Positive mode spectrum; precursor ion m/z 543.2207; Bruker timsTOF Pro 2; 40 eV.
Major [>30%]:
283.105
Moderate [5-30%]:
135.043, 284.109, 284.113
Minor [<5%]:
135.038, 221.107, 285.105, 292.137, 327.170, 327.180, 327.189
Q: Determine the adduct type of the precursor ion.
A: [2M+Na]+
Q: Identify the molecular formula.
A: C14H16N2O3
Q: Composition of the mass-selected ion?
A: C28H32N4NaO6+
Q: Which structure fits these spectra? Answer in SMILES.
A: COc1ccc(C(=O)N(C)Cc2cc(C)on2)cc1
